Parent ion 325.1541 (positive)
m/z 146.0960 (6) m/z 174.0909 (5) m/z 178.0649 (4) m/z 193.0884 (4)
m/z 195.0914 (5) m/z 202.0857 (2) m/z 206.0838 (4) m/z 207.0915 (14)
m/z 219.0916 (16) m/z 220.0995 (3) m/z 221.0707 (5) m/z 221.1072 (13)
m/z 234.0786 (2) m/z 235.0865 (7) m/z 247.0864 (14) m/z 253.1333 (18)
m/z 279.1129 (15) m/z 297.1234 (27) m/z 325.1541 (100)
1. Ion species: [M+H]+
2. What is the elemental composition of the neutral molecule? C19H20N2O3
3. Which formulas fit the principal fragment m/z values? 297.1234 C17H17N2O3+, 279.1129 C17H15N2O2+, 253.1333 C16H17N2O+, 247.0864 C16H11N2O+, 235.0865 C15H11N2O+, 221.1072 C15H13N2+, 219.0916 C15H11N2+, 207.0915 C14H11N2+
4. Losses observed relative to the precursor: C2H4 (ethylene) to 297.1234, C2H6O (ethanol) to 279.1129
5. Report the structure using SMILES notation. CCOC(=O)c1cnc2c(ccc3ccccc32)c1NCCOC
6. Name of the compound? ethyl 4-[(2-methoxyethyl)amino]benzo[h]quinoline-3-carboxylate
7. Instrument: Orbitrap ID-X
8. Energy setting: stepped or merged NCE 20/45/60
